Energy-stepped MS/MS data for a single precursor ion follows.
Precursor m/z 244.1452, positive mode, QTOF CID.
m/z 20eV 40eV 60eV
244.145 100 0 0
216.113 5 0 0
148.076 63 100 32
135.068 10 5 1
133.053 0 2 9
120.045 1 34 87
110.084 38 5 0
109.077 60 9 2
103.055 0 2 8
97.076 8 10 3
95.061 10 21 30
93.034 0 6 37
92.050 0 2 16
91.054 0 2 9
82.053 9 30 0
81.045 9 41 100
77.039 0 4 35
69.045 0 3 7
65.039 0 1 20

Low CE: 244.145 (C14H18N3O+) most intense. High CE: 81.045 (C4H5N2+) most intense.
Give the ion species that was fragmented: [M+H]+
Which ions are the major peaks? 148.076 C9H10NO+, 120.045 C7H6NO+, 110.084 C6H10N2+, 109.077 C6H9N2+, 97.076 C5H9N2+, 95.061 C5H7N2+, 93.034 C6H5O+, 92.050 C6H6N+
Suggest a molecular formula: C14H17N3O
Top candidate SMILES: CCn1nccc1CN1CCOc2ccccc21
